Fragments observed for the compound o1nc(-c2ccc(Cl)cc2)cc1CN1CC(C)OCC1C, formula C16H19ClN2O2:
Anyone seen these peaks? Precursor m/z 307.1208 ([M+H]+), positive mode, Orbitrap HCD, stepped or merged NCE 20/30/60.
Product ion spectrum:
intense, 30-100% at m/z 128.107.
moderate, 5-30% at m/z 42.034 70.065 192.021 307.121.
faint, 0-5% at m/z 110.096 126.091 138.010 154.086 164.026.
